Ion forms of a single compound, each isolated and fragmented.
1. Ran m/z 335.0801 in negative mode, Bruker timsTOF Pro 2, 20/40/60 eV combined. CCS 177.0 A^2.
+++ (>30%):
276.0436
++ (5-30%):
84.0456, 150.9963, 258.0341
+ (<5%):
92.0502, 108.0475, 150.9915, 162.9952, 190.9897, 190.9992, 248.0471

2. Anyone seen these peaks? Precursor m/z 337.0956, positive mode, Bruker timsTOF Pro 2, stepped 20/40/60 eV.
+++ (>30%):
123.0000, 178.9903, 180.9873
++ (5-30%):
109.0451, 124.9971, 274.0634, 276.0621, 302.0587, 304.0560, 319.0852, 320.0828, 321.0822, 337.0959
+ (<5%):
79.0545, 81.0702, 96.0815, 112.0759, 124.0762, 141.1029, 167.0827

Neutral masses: 336.0874 from 335.0801 as [M-H]-; 336.0883 from 337.0956 as [M+H]+.
1. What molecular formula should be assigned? C16H17ClN2O4
2. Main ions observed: from the [M+H]+ precursor, 319.0852 C16H16ClN2O3+, 302.0587 C16H13ClNO3+, 274.0634 C15H13ClNO2+, 178.9903 C9H4ClO2+, 123.0000 C7H4Cl+
3. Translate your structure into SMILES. O=C(c1cc2cc(Cl)ccc2o1)N1CCCC(O)(CC(N)=O)C1
